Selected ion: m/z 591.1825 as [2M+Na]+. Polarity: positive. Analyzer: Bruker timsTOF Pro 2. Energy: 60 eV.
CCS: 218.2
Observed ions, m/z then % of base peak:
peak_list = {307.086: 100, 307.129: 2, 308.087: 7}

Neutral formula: C16H13FN2O2. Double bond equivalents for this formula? 11.
